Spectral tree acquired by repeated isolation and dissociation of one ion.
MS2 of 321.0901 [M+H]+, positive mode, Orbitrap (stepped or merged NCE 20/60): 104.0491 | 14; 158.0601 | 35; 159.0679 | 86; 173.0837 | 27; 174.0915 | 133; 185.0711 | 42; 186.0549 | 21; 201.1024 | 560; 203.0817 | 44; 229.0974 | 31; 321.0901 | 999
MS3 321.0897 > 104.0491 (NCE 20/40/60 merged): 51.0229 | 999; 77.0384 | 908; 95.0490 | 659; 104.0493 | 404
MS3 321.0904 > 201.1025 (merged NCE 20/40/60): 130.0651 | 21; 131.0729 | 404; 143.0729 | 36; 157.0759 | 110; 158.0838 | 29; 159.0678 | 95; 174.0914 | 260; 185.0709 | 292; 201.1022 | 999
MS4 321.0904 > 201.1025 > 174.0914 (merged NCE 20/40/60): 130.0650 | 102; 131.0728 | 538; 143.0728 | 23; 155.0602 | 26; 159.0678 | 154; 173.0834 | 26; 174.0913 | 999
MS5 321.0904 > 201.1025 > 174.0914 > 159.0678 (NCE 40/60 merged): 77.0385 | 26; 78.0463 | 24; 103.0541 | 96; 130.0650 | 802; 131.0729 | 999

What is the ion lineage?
C15H17N2O4S+ -(C3H4O3S)-> C12H13N2O+ -(CHN)-> C11H12NO+ -(CH3)-> C10H9NO+
Question: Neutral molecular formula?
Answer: C15H16N2O4S
Question: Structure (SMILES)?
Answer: COc1ccc2nccc(C(=O)NC3CCS(=O)(=O)C3)c2c1
